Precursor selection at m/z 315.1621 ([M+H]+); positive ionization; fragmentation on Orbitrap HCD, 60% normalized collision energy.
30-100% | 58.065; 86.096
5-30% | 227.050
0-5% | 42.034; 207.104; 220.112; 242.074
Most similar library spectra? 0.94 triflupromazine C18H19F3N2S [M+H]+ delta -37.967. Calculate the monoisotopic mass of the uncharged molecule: 314.1550. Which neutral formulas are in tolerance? C19H23ClN2 (-0.5 ppm), C9H26N6O2S2 (-3.3 ppm), C15H24FN2O2P (-3.6 ppm); 15 CHNOPSFCl formulas within 5 ppm. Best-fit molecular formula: C19H23ClN2. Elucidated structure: CN(C)CCCN1c2ccccc2CCc2ccc(Cl)cc21. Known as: clomipramine.
